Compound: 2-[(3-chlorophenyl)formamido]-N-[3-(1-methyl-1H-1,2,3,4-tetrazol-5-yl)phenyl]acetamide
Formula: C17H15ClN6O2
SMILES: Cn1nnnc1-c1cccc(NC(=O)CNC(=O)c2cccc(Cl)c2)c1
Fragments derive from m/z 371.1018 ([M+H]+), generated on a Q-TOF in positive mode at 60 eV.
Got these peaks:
Dominant at m/z 111.0001, 138.9951.
Intermediate at m/z 75.0243, 92.0503, 118.0533, 119.0608, 133.0766, 145.0770.
Minor at m/z 74.0163, 159.0560.
